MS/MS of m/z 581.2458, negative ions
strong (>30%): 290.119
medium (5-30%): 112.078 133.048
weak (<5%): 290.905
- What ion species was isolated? [2M-H]-
- Write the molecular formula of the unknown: C16H18FNO3
- RDB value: 8
- Structure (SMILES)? O=C(O)C1CCC(C(=O)NC2CCc3c(F)cccc32)C1
- Which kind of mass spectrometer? Bruker timsTOF Pro 2
- Which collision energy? stepped 20/40/60 eV
- CCS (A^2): 231.8
